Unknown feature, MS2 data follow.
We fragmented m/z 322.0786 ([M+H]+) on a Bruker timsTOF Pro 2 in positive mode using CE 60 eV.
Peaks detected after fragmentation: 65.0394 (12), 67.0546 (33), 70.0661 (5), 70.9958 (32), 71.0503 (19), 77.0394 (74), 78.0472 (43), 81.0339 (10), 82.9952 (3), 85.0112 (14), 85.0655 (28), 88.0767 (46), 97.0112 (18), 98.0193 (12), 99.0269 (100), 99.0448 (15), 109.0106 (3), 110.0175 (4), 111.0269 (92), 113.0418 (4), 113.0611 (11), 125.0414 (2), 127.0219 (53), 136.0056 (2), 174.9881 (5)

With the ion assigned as [M+H]+, the free molecule has mass 322.0786 - 1.0073 = 321.0713.
Elemental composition C12H19NO5S2 (+2.7 ppm, RDBE 4), picked from 73 formulas within 10 ppm.
Fragment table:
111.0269 C6H7S+, loss of C6H13NO5S
99.0269 C5H7S+, loss of C7H13NO5S
97.0112 C5H5S+, loss of C7H15NO5S
88.0767 C4H10NO+, loss of C8H10O4S2
85.0655 C5H9O+, loss of C7H11NO4S2
78.0472 C6H6+, loss of C6H14NO5S2
77.0394 C6H5+, loss of C6H15NO5S2
71.0503 C4H7O+, loss of C8H13NO4S2
67.0546 C5H7+, loss of C7H13NO5S2
Fragment-to-structure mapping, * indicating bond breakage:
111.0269 *c1sc(C)cc1C
88.0767 *NC(*)(C)COC
85.0655 *CC(*)(C)COC
71.0503 *C(*)(C)COC
Match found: C12H19NO5S2 / COCC(C)(CC(=O)O)NS(=O)(=O)c1sc(C)cc1C
